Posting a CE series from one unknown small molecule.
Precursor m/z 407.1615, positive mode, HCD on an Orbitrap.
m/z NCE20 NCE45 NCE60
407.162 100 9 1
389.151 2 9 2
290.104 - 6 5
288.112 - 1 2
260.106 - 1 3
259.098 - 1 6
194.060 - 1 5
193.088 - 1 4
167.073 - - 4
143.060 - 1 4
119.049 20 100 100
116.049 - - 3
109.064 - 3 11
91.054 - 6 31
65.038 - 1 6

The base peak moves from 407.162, C24H19N6O+, at the lowest energy to 119.049, C8H7O+, at the highest.
1. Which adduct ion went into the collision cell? [M+H]+
2. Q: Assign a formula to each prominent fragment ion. 119.049 C8H7O+, 91.054 C7H7+
3. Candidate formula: C24H18N6O
4. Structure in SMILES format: Cc1ccccc1C(=O)Nc1ccc(-c2ccc3nnc(-c4ccccn4)n3n2)cc1
